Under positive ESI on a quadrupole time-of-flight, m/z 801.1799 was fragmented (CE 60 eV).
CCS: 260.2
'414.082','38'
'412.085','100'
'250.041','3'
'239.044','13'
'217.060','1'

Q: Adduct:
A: [2M+Na]+
Q: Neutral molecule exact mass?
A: 389.0942
Q: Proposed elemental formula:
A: C19H17ClFN3O3
Q: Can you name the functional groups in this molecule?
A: amide; benzene ring; aryl fluoride; aryl chloride
Q: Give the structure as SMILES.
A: CN(Cc1c(F)cccc1Cl)C(=O)CCn1[nH]c(=O)c2ccccc2c1=O
